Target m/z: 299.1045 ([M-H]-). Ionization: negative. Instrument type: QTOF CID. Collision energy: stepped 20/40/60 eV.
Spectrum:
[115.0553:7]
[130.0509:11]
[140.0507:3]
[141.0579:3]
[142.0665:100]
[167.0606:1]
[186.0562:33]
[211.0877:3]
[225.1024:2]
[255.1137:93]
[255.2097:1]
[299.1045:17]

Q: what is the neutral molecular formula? C16H16N2O4
Enter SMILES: c1cc(-c2ccccc2)[nH]c1C(=O)N1CCOCC1C(=O)O
